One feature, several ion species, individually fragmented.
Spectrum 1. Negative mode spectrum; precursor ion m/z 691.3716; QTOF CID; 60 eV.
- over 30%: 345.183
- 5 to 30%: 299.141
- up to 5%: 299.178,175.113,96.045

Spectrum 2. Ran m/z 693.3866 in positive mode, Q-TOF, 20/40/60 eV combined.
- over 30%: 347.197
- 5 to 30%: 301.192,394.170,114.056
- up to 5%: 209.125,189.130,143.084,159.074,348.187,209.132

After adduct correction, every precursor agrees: 346.1894 from 691.3716 as [2M-H]-, 346.1897 from 693.3866 as [2M+H]+.
Question: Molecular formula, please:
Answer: C19H26N2O4
Question: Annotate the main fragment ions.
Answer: from the [2M+H]+ precursor, 347.197 C19H27N2O4+; 301.192 C18H25N2O2+; 143.084 C11H11+; 114.056 C5H8NO2+
Question: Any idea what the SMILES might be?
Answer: Cc1ccccc1C1(CNC(=O)C2CCC(C(=O)O)N2)CCOCC1
